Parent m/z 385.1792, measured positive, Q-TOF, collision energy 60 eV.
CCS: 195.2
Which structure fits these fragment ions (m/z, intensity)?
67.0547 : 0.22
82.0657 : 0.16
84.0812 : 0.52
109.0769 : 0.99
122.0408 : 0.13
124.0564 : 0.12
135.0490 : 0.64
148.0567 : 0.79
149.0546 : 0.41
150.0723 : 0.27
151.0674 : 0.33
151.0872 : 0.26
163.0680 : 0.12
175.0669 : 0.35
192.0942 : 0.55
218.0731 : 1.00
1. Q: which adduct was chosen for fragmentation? [M+H]+
2. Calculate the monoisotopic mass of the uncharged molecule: 384.1710
3. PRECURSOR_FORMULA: C19H22FN6O2+
4. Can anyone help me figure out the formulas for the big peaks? 218.0731 C11H9FN3O+; 192.0942 C10H11FN3+; 175.0669 C10H8FN2+; 163.0680 C9H8FN2+; 151.0872 C8H11N2O+; 84.0812 C5H10N+; 82.0657 C5H8N+; 67.0547 C5H7+
5. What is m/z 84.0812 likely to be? C5H10N+
6. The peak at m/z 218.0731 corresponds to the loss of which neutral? C8H13N3O
7. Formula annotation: C19H21FN6O2
8. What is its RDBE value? 12
9. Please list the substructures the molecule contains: urea, benzene ring, pyrazole, aryl fluoride
10. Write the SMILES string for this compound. Cc1nc(C2(NC(=O)Nc3cc(C)n(-c4cccc(F)c4)n3)CCCC2)no1
